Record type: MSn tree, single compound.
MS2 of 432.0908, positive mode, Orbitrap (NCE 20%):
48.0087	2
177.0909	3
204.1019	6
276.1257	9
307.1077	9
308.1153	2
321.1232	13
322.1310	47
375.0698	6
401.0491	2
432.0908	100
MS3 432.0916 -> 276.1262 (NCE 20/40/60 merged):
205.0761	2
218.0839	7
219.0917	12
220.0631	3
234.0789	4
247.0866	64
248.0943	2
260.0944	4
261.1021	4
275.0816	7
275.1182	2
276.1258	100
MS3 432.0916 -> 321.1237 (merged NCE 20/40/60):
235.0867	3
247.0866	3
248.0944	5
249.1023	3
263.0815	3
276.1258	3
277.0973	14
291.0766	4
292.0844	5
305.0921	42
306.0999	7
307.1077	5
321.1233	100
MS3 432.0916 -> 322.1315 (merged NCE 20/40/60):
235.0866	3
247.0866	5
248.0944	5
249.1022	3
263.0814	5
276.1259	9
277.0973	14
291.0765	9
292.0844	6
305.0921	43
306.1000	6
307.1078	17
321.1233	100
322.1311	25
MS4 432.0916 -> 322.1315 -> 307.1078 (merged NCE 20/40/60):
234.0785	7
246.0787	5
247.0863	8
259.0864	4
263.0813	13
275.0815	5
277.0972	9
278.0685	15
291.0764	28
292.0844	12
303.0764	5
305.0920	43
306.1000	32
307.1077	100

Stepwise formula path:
C20H23BrN3O3+ -(C2H7BrNO2)-> C18H16N2O+
C20H23BrN3O3+ -(CH6BrN)-> C19H17N2O3+
C20H23BrN3O3+ -(CH5BrN)-> C19H18N2O3+ -(CH3)-> C18H15N2O3+
1. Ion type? [M+H]+
2. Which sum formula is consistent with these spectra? C20H22BrN3O3
3. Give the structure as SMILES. O(C)c1cc2c(cc1OC)C(c1ccc(Br)cc1)=NN(C(=O)NC)C(C)C2
